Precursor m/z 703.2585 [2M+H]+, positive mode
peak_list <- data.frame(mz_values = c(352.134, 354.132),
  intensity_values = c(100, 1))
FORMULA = C16H21N3O4S
INSTRUMENT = Bruker timsTOF Pro 2
COLLISION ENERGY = 20 eV
CCS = 251.6
